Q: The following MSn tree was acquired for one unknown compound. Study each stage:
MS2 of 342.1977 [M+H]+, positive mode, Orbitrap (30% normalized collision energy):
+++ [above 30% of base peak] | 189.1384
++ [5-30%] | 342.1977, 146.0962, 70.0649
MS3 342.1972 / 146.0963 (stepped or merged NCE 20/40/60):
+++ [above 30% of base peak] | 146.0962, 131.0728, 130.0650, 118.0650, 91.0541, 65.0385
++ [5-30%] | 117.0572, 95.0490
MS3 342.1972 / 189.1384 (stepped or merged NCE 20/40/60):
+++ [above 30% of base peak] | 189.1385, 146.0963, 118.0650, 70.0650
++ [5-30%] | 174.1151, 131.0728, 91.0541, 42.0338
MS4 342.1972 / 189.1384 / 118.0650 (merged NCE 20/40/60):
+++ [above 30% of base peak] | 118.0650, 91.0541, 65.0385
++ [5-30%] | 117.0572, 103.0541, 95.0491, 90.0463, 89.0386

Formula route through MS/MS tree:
C20H25FN3O+, minus C10H13FN2O gives C10H12N+
C20H25FN3O+, minus C8H8FNO gives C12H17N2+, minus C4H9N gives C8H8N+
1. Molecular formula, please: C20H24FN3O
2. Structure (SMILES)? Cc1ccccc1N1CCN(CCC(=O)Nc2ccc(F)cc2)CC1
3. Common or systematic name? N-(4-fluorophenyl)-3-[4-(2-methylphenyl)piperazin-1-yl]propanamide
